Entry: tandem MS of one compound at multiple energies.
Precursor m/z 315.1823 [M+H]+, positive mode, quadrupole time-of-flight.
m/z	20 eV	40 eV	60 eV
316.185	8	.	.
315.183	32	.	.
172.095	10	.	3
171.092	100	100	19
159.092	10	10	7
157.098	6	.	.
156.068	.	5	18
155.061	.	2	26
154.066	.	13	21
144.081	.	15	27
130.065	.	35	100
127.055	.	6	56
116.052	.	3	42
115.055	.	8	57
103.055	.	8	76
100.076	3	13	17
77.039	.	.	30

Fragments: 171.092 C11H11N2+; 159.092 C10H11N2+; 156.068 C10H8N2+; 155.061 C10H7N2+; 154.066 C11H8N+; 100.076 C5H10NO+; 77.039 C6H5+
Formula: C17H22N4O2
Smiles: CN1CCOC(C(=O)NCc2cn(C)nc2-c2ccccc2)C1
